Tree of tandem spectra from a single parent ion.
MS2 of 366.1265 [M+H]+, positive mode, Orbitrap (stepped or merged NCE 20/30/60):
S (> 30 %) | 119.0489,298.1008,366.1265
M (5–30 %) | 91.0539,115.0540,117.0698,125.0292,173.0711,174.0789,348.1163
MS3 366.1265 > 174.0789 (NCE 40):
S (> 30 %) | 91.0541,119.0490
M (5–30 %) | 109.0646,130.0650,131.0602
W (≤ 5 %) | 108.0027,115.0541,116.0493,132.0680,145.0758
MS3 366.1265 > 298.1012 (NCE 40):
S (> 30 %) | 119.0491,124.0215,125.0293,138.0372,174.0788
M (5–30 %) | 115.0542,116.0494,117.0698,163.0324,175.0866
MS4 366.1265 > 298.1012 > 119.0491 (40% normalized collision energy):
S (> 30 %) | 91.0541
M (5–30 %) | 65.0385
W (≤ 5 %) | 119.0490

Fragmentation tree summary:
C20H20N3O2S+ -(C10H10NOS)-> C10H10N2O+
C20H20N3O2S+ -(C4H4O)-> C16H16N3OS+
FORMULA: C20H19N3O2S
SMILES: Cc1ccccc1-c1nnc(CSc2ccc(NC(=O)C3CC3)cc2)o1
NAME: N-[4-({[5-(2-METHYLPHENYL)-1,3,4-OXADIAZOL-2-YL]METHYL}SULFANYL)PHENYL]CYCLOPROPANECARBOXAMIDE
